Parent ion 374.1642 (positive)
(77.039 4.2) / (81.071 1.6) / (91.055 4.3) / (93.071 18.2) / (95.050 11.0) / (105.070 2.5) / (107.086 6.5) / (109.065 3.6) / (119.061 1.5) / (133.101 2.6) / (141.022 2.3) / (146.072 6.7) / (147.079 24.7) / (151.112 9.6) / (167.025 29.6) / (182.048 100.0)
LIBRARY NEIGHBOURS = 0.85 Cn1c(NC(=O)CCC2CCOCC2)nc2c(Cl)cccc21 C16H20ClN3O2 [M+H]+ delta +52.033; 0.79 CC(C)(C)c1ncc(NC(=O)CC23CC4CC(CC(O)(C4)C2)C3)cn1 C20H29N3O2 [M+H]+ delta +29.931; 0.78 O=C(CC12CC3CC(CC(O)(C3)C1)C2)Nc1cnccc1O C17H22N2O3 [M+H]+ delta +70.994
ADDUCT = [M+H]+
CANDIDATE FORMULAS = C15H27ClF3N3S (+0.8 ppm), C18H23N5O2S (-0.9 ppm), C20H24ClN3O2 (+3.3 ppm), C25H24ClN (-7.5 ppm); 74 CHNOPSFCl formulas within 10 ppm
FORMULA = C20H24ClN3O2
SMILES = Cn1c(NC(=O)CC23CC4CC(CC(O)(C4)C2)C3)nc2cc(Cl)ccc21
INSTRUMENT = Bruker timsTOF Pro 2
COLLISION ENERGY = 60 eV
CCS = 194.9
